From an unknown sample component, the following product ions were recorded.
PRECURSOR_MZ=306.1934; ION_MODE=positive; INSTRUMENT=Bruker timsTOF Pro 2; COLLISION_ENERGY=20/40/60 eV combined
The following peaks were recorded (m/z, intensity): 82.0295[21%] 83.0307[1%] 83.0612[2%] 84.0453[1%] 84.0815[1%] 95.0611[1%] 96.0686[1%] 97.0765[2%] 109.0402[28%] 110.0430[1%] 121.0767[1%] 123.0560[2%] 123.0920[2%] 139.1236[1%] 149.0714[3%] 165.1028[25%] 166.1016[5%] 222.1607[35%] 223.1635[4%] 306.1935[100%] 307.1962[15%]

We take [M+H]+, so the intact neutral weighs 306.1934 - 1.0073 = 305.1861 Da.
11 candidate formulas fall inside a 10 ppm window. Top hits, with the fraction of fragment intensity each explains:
C15H23N5O2 +3.1 ppm, 83%
C10H24ClN9 +5.9 ppm, 67%
C10H21F2N9 -8.8 ppm, 69%
Peak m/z 82.0295 is consistent with C4H4NO+, a subformula of C15H23N5O2 but not of C10H21F2N9.
Most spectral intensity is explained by C15H23N5O2; it sits at +3.1 ppm with RDBE 7.
Peak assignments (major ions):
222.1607 C12H20N3O+, loss of C3H4N2O
165.1028 C9H13N2O+, loss of C6H11N3O
149.0714 C8H9N2O+, loss of C7H15N3O
109.0402 C5H5N2O+, loss of C10H19N3O
82.0295 C4H4NO+, loss of C11H20N4O
Our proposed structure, CC(C)(NC(=O)c1cn(C)nc1C(C)(C)C)c1nc(C)no1, matches the formula C15H23N5O2.
Similar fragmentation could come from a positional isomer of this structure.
